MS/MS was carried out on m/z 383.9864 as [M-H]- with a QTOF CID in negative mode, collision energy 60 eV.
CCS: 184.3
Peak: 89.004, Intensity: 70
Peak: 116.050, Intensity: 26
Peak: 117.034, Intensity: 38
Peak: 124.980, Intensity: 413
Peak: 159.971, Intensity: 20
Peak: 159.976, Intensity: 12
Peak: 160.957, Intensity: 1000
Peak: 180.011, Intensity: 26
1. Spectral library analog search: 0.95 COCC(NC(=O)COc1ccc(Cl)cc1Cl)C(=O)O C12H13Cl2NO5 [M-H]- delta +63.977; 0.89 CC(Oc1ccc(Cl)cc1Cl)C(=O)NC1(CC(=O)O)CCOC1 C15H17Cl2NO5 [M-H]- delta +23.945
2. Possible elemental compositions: C15H7N5O4S2 (-0.7 ppm), C16H13Cl2NO4S (-1.4 ppm), C20HF6NO (-6.6 ppm), C10H15Cl2F2NO6S (-7.4 ppm), C17H5F2N3O4S (-8.3 ppm); 170 CHNOPSFCl formulas within 10 ppm
3. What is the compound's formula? C16H13Cl2NO4S
4. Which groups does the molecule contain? amide; sulfone; benzene ring; aryl chloride
5. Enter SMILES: O=C(COc1ccc(Cl)cc1Cl)NC1CS(=O)(=O)c2ccccc21
